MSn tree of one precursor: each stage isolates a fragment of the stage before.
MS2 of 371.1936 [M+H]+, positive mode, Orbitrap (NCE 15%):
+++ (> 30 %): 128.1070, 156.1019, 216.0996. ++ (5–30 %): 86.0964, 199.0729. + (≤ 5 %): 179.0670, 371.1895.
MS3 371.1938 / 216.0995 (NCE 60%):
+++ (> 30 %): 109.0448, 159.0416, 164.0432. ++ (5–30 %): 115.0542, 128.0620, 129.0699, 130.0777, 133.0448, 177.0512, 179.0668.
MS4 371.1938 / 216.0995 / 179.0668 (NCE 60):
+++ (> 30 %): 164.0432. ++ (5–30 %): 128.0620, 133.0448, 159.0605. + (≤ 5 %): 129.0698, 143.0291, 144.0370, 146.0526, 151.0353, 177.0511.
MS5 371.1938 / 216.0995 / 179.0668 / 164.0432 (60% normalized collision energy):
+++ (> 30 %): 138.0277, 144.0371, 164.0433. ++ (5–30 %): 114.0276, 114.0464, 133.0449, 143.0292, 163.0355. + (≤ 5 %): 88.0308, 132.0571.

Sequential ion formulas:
C19H26F3N2O2+, minus C8H13NO2 gives C11H13F3N+, minus FH4N gives C11H9F2+, minus CH3 gives C10H6F2+
From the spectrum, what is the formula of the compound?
C19H25F3N2O2
Structure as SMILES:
CCC(C)C(NC(C)=O)C(=O)NC1CC(c2ccc(C(F)(F)F)cc2)C1
